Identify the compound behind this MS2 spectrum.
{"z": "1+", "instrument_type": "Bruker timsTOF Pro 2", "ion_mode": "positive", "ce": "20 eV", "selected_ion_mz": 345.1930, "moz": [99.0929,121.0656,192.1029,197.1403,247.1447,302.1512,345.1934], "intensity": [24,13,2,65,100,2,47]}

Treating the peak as [M+H]+ leaves a neutral of 345.1930 - 1.0073 = 344.1857 Da.
Only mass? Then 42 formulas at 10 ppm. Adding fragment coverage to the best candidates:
C11H24N10OS +0.6 ppm, 100%
C18H24N4O3 +2.6 ppm, 100%
C13H25ClN8O +5.1 ppm, 100%
Fragment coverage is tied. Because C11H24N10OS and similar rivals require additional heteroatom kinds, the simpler C18H24N4O3 is chosen (+2.6 ppm; RDBE 9).
Fragment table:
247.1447 C14H19N2O2+, loss of C4H6N2O
197.1403 C9H17N4O+, loss of C9H8O2
121.0656 C8H9O+, loss of C10H16N4O2
99.0929 C5H11N2+, loss of C13H14N2O3
Interpreted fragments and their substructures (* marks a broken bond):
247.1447 *CN1CCN(C(=O)Cc2ccccc2OC)CC1
197.1403 *N1CCN(Cc2noc(CC)n2)CC1
121.0656 *Cc1ccccc1OC
99.0929 *CN1CCN(*)CC1
The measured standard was 1-{4-[(5-ethyl-1,2,4-oxadiazol-3-yl)methyl]piperazin-1-yl}-2-(2-methoxyphenyl)ethan-1-one (C18H24N4O3), SMILES CCc1nc(CN2CCN(C(=O)Cc3ccccc3OC)CC2)no1.
